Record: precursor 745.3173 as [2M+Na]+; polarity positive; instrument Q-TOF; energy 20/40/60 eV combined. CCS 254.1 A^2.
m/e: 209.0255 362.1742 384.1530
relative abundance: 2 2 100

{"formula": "C18H23N3O5", "rdbe": "9"}
